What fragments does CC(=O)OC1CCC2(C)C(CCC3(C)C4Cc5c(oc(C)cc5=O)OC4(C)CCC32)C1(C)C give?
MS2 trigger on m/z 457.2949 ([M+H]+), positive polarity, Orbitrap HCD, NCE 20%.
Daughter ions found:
Big peaks (over 30%): 457.295 [C28H41O5+] 397.274 [C26H37O3+] 259.242 [C19H31+] 139.039 [C7H7O3+]
Mid-size peaks (5 to 30%): 207.102 [C12H15O3+]
Small peaks (up to 5%): 257.227 [C19H29+] 203.180 [C15H23+] 149.132 [C11H17+]
